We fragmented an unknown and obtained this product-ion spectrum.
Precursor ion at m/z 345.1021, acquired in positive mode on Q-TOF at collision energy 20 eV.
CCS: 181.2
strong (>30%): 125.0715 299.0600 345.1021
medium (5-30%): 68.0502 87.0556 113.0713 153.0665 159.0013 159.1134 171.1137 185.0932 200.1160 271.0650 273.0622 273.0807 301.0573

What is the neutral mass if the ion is [M+H]+? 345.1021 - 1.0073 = 344.0948 Da.
The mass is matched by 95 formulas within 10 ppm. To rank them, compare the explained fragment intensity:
C10H15F3N4O6 +1.3 ppm, 88%
C16H16N4O3S +1.5 ppm, 88%
C15H18ClFN2O4 +2.6 ppm, 88%
C15H18ClFN2O4 or C10H15F3N4O6? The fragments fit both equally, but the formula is C15H18ClFN2O4 (+2.6 ppm, RDBE 7).
Peak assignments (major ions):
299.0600 C13H13ClFN2O3+, loss of ethanol (C2H6O)
273.0807 C12H15ClFN2O2+, loss of C3H4O2
271.0650 C12H13ClFN2O2+, loss of C3H6O2
200.1160 C9H16N2O3+, loss of C6H3ClFO
171.1137 C8H15N2O2+, loss of C7H4ClFO2
159.1134 C7H15N2O2+, loss of C8H4ClFO2
113.0713 C5H9N2O+, loss of C10H10ClFO3
Give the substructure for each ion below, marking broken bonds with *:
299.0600 *C(=O)N1CCN(C(=O)COc2ccc(F)cc2Cl)CC1
273.0807 *N1CCN(C(=O)COc2ccc(F)cc2Cl)CC1
271.0650 *N1CCN(C(=O)COc2ccc(F)cc2Cl)CC1
200.1160 *CC(=O)N1CCN(C(=O)OCC)CC1
We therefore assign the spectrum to CCOC(=O)N1CCN(C(=O)COc2ccc(F)cc2Cl)CC1, a compound of formula C15H18ClFN2O4.
